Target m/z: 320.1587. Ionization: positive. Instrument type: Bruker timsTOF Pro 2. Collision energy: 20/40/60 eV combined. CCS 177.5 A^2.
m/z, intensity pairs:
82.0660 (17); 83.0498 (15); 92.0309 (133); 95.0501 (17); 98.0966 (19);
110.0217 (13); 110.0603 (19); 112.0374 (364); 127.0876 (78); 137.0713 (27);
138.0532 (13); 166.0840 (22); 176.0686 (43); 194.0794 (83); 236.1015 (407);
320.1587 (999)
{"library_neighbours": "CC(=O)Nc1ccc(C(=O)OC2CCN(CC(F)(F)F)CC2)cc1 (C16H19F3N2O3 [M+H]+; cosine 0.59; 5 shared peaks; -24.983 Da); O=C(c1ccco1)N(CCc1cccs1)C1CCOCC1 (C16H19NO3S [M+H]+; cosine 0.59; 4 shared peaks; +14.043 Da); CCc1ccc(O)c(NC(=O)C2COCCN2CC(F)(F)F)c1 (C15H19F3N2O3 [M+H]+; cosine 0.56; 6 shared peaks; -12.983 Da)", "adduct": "[M+H]+", "candidate_formulas": "C7H20F3N9S (-0.1 ppm), C14H20F3N3O2 (+2.1 ppm), C9H23F2N5O3S (+7.7 ppm); 32 CHNOPSFCl formulas within 10 ppm", "formula": "C14H20F3N3O2", "groups": "tertiary amine, piperidine, trifluoromethyl", "smiles": "FC(F)(F)CN1CCC(c2nc(C3CCOCC3)no2)CC1"}
